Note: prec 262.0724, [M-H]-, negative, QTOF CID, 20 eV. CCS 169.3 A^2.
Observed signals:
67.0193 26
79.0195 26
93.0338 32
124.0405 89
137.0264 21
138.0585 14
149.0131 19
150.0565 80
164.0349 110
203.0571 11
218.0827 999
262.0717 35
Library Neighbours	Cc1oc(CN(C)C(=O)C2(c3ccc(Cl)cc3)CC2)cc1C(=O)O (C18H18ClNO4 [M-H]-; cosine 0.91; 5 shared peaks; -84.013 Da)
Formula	C13H13NO5
Smiles	Cc1oc(CN(C)C(=O)c2ccco2)cc1C(=O)O
